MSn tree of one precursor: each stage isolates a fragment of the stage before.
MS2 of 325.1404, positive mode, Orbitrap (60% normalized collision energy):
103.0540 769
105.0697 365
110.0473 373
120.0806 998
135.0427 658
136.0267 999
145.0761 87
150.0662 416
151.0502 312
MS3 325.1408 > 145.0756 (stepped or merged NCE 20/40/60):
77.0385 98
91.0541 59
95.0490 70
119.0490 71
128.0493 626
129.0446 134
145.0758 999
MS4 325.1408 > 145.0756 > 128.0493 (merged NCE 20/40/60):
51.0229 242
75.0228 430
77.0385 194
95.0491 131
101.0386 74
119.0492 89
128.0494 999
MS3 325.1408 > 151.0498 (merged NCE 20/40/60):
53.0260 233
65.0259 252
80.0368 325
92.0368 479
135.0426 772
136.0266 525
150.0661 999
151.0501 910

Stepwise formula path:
C16H17N6O2+ -(C7H8N4O2)-> C9H9N2+ -(H3N)-> C9H6N+
C16H17N6O2+ -(C9H10N4)-> C7H7N2O2+
ADDUCT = [M+H]+
FORMULA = C16H16N6O2
SMILES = n1cccc(NC(=O)C(Cc2ccccc2)n2cnnn2)c1OC
